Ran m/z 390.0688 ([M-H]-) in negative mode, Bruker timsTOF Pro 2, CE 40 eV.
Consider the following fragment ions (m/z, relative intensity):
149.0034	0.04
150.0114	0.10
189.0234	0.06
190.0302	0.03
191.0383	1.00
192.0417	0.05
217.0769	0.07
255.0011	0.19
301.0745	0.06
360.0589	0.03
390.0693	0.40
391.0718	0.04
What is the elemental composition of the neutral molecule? C18H18ClN3O3S. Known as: 1-(2-chlorophenyl)-N-[2-(methoxymethyl)phenyl]-5-methyl-1H-pyrazole-4-sulfonamide. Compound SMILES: c1ccc(NS(=O)(=O)c2cnn(-c3ccccc3Cl)c2C)c(COC)c1.
